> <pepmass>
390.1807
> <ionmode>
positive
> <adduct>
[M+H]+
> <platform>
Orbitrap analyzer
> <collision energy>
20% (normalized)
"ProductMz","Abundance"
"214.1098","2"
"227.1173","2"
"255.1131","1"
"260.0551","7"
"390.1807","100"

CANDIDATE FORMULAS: C23H23N3O3 (-1.3 ppm), C16H28N3O6P (+4.8 ppm), C15H30ClF2N3O2S (+4.9 ppm); 46 CHNOPSFCl formulas within 5 ppm
FORMULA: C23H23N3O3
SMILES: CC(=O)c1ccc(NC(=O)COc2cccc3ccc(N4CCCC4)nc23)cc1
